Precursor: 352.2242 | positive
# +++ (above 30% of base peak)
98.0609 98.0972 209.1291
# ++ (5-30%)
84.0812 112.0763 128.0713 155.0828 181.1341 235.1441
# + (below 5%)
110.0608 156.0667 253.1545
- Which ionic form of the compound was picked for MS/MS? [M+H]+
- What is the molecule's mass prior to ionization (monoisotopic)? 351.2158
- Candidate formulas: C11H26F5N7 (-0.2 ppm), C11H29N9O2S (+1.2 ppm), C16H34FN3S2 (-2.5 ppm), C18H29N3O4 (+3.2 ppm); 25 CHNOPSFCl formulas within 10 ppm
- Which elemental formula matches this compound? C18H29N3O4
- Diagnostic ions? 84.0812 = tetrahydropyridinium (piperidine type)
- Name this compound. 1-[1-(pyrrolidine-1-carbonyl)piperidine-3-amido]cyclohexane-1-carboxylic acid
- SMILES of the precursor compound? O=C(NC1(C(=O)O)CCCCC1)C1CCCN(C(=O)N2CCCC2)C1
- MS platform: Bruker timsTOF Pro 2
- Collision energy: 40 eV
- CCS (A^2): 185.5
